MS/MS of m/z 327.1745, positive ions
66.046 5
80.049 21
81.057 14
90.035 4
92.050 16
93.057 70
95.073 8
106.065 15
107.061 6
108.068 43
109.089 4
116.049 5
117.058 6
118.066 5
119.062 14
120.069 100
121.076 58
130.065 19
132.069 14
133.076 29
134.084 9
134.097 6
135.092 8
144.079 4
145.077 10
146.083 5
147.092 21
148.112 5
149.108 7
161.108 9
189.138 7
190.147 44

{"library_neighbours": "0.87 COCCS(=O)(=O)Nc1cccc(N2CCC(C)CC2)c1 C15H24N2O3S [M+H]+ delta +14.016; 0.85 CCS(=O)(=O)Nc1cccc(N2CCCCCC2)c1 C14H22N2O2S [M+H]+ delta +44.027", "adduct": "[M+H]+", "candidate_formulas": "C24H22O (+0.5 ppm), C13H27FN2O4S (-1.0 ppm), C16H26N2O3S (+2.5 ppm), C14H23FN6S (-5.1 ppm); 38 CHNOPSFCl formulas within 10 ppm", "formula": "C16H26N2O3S", "precursor_ion": "C16H27N2O3S+", "smiles": "COC(C)CS(=O)(=O)Nc1cccc(N2CCCCCC2)c1", "instrument": "Bruker timsTOF Pro 2", "collision_energy": "60 eV", "ccs": "181.8"}
